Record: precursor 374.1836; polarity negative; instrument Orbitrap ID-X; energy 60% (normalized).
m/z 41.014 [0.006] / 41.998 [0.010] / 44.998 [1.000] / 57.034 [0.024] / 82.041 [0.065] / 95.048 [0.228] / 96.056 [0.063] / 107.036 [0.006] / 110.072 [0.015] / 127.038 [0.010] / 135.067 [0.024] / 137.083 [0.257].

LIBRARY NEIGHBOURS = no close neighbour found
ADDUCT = [M+HCOO]-
FORMULA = C17H23N5O2
PRECURSOR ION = C18H24N5O4-
FRAGMENTS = 137.083 C6H9N4-, 96.056 C4H6N3-, 95.048 C4H5N3-, 82.041 C3H4N3-
SMILES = Cc1nc2n(n1)CCN(C(=O)NCc1ccc(C(C)(C)O)cc1)C2
